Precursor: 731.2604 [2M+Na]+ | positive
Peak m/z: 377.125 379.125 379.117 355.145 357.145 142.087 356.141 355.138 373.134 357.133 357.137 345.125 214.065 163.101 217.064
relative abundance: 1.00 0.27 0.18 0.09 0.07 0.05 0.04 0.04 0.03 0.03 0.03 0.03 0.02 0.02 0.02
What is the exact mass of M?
354.1346
Molecular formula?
C17H23ClN2O4
Double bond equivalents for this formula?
7
Candidate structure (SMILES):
O=C(NCCc1cc(Cl)c2c(c1)OCCO2)N1CCCC(CO)C1
Name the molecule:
N-[2-(8-chloro-2,3-dihydro-1,4-benzodioxin-6-yl)ethyl]-3-(hydroxymethyl)piperidine-1-carboxamide
Which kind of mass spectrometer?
Bruker timsTOF Pro 2
Energy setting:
40 eV
CCS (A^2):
249.5
